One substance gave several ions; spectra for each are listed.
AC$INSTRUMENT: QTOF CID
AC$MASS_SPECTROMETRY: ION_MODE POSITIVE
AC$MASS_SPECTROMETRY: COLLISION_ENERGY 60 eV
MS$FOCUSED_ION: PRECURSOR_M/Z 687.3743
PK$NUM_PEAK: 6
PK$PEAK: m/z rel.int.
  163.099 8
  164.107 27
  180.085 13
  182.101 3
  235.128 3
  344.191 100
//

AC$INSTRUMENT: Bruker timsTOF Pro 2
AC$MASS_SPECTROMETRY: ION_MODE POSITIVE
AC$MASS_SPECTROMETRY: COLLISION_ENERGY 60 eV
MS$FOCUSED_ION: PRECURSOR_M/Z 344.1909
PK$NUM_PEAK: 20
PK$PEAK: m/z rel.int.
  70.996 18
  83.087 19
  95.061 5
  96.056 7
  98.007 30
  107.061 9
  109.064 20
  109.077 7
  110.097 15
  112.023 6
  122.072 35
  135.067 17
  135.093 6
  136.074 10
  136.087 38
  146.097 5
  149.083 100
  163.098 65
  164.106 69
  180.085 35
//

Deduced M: 343.1835 from 687.3743 as [2M+H]+; 343.1836 from 344.1909 as [M+H]+.
FORMULA	C18H25N5S
FRAGMENTS	from the [2M+H]+ precursor, 344.191 C18H26N5S+; 182.101 C10H16NS+; 180.085 C10H14NS+; 164.107 C8H12N4+; 163.099 C8H11N4+
SMILES	n1nc2n(c1C1CC1)CCN(Cc1csc(C3CCCCC3)n1)C2
